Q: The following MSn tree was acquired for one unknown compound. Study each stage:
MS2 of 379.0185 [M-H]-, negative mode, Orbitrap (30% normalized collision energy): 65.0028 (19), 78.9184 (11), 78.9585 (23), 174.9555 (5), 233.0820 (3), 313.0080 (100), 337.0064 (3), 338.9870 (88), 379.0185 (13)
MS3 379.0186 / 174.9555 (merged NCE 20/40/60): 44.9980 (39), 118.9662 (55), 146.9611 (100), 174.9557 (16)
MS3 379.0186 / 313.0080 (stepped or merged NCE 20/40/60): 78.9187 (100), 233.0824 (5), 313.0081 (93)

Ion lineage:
C18H12BrN4O-, minus C4H2O gives C14H10BrN4-
Formula	C18H13BrN4O
Smiles	c1(Nc2cccc(Br)c2)ncnc2ccc(NC(=O)C#CC)cc12
